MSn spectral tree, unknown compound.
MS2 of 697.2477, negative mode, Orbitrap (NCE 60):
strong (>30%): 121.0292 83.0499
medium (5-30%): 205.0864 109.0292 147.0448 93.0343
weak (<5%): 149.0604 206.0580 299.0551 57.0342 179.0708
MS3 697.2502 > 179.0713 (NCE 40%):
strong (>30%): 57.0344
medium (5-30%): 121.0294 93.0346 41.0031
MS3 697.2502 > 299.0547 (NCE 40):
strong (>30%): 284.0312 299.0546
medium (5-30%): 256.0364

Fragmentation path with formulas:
C36H41O14- -(C26H30O11)-> C10H11O3-
C36H41O14- -(C20H30O8)-> C16H11O6-
1. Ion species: [M-H]-
2. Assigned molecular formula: C36H42O14
3. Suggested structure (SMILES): c1cc(OC)c(OC)cc1C=CC(=O)OCC1OC(OC(CCc2ccc(O)c(O)c2)CC(=O)CCc2ccc(O)c(O)c2)C(O)C(O)C1O
